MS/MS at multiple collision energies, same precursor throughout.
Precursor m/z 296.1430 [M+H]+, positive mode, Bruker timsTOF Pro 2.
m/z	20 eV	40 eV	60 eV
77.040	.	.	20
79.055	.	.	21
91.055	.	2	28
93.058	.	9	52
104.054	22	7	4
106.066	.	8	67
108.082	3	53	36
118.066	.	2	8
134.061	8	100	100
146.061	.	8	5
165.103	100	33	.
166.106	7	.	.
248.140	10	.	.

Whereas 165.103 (C9H13N2O+) is the most intense fragment under gentle conditions, 134.061 (C8H8NO+) prevails under harsh ones.
1. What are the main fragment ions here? 248.140 C13H18N3O2+; 165.103 C9H13N2O+; 134.061 C8H8NO+; 108.082 C7H10N+; 106.066 C7H8N+; 104.054 C4H10NS+; 91.055 C7H7+; 77.040 C6H5+
2. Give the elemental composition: C14H21N3O2S
3. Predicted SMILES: c1(C(=O)NC)ccc(NC(=O)C(N)CCSC)c(C)c1
